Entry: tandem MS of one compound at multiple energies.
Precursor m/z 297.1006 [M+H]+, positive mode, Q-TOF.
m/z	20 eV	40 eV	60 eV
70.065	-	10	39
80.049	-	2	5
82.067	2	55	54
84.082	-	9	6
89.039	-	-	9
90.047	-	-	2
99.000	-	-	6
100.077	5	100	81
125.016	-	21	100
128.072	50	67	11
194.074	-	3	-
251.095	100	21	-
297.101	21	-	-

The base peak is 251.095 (C13H16ClN2O+) when the collision energy is low and 125.016 (C7H6Cl+) when it is high.
{"fragments": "251.095 C13H16ClN2O+; 128.072 C6H10NO2+; 125.016 C7H6Cl+; 100.077 C5H10NO+; 82.067 C5H8N+; 70.065 C4H8N+", "formula": "C14H17ClN2O3", "name": "(2R)-1-({[(3-chlorophenyl)methyl]carbamoyl}methyl)pyrrolidine-2-carboxylic acid", "smiles": "O=C(CN1CCCC1C(=O)O)NCc1cccc(Cl)c1"}
